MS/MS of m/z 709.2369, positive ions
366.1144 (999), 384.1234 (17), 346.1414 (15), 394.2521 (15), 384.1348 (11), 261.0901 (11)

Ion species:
[2M+Na]+
State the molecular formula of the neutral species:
C19H21NO3S
Formula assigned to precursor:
C38H42N2NaO6S2+
Which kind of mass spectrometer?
Bruker timsTOF Pro 2
Collision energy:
60 eV
CCS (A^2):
242.3
